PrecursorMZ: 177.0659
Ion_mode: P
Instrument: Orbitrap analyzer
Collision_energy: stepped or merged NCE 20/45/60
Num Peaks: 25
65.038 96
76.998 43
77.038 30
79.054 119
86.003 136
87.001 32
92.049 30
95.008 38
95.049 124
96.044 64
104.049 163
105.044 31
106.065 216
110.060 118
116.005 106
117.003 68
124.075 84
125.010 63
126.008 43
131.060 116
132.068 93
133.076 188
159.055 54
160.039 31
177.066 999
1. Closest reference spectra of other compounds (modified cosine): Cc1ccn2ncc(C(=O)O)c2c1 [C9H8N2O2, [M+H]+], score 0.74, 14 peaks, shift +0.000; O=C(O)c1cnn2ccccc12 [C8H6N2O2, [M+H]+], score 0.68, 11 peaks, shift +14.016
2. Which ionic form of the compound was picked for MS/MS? [M+H]+
3. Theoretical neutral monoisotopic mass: 176.0586
4. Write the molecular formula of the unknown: C9H8N2O2
5. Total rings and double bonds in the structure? 7
6. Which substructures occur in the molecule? carboxylic acid, pyridine, pyrazole
7. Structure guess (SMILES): Cc1cccn2ncc(C(=O)O)c12
